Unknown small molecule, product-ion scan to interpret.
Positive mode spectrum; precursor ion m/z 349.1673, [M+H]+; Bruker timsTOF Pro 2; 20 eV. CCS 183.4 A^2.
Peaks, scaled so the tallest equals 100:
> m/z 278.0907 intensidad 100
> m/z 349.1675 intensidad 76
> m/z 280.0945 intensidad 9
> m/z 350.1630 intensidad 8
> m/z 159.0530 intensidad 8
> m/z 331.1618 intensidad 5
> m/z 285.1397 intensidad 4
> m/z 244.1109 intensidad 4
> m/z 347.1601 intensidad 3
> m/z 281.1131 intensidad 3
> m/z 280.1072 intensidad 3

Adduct [M+H]+ -> M = 349.1673 - 1.0073 = 348.1600 Da
Accurate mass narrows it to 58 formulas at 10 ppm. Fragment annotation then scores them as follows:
C19H25ClN2O2 -1.2 ppm, 84%
C13H20N10S +2.0 ppm, 84%
C20H20N4O2 +4.0 ppm, 89%
C12H24N6O4S +5.9 ppm, 89%
C15H21ClN8 +6.5 ppm, 83%
Parsimony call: C20H20N4O2 (+4.0 ppm, RDBE 13) beats C12H24N6O4S, which covers the fragments equally but needs more heteroatom kinds.
The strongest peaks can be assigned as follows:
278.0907 C16H12N3O2+, loss of pyrrolidine (C4H9N)
159.0530 C9H7N2O+, loss of C11H14N2O
Proposed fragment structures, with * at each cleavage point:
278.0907 *Cc1ccccc1NC(=O)c1n[nH]c2ccccc2c1=O
Structure: O=C(Nc1ccccc1CN1CCCC1)c1n[nH]c2ccccc2c1=O (C20H20N4O2).
